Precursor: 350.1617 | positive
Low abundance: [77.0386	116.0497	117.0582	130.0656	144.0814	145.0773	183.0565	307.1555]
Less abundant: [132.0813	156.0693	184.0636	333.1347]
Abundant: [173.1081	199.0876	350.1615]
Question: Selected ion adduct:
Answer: [M+H]+
Question: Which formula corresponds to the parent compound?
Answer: C19H19N5O2
Question: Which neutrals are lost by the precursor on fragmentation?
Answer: H3N (ammonia) to 333.1347
Question: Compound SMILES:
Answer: CCc1c(C(=O)Nc2cccc(NC(N)=O)c2)cnn1-c1ccccc1
Question: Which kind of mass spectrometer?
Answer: Bruker timsTOF Pro 2
Question: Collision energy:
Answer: 20/40/60 eV combined
Question: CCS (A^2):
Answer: 178.4
